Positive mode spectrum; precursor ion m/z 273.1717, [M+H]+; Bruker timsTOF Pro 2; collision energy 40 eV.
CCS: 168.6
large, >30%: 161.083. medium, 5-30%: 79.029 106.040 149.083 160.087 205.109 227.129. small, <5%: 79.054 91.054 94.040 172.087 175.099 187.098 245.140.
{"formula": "C15H20N4O", "smiles": "CCc1nc(C#N)cc(N2CCC(O)CC23CCC3)n1"}
